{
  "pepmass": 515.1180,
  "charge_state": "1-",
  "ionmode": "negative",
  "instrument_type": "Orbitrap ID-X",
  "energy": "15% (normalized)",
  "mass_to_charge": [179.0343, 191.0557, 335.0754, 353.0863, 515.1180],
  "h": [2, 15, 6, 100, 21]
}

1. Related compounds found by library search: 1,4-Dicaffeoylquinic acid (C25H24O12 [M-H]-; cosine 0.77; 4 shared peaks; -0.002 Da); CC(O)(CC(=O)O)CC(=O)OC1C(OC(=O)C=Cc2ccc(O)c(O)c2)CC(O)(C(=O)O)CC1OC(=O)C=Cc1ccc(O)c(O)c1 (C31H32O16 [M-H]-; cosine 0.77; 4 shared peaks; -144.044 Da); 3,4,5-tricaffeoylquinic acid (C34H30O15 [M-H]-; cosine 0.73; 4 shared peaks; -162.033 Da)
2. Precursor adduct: [M-H]-
3. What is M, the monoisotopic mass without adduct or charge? 516.1268
4. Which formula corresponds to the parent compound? C25H24O12
5. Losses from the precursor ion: C9H6O3 (a caffeoyl unit) to 353.0863
6. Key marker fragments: 191.0557 = quinate
7. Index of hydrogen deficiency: 14
8. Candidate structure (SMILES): O=C(C=Cc1ccc(O)c(O)c1)OC1CC(OC(=O)C=Cc2ccc(O)c(O)c2)(C(=O)O)CC(O)C1O
9. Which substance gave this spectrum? Cynarin
10. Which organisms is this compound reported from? Echinacea angustifolia, Cynara cardunculus, Echinacea purpurea, Xanthium strumarium, among others
